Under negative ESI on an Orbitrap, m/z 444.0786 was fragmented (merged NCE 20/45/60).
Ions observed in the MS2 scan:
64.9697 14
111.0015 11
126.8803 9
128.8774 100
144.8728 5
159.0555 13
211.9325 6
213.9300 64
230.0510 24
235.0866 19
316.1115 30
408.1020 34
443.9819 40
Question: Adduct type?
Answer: [M+Cl]-
Question: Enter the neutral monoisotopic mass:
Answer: 409.1096
Question: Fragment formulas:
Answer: 408.1020 C21H18N3O4S-, 64.9697 HO2S-
Question: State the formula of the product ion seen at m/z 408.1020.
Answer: C21H18N3O4S-
Question: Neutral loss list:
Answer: ClH (hydrogen chloride) to 408.1020
Question: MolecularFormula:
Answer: C21H19N3O4S
Question: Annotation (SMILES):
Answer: Cc1ccc(-c2noc(-c3cccc(S(=O)(=O)NCc4ccc(C)o4)c3)n2)cc1
Question: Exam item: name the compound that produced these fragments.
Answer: N-[(5-METHYLFURAN-2-YL)METHYL]-3-[3-(4-METHYLPHENYL)-1,2,4-OXADIAZOL-5-YL]BENZENE-1-SULFONAMIDE
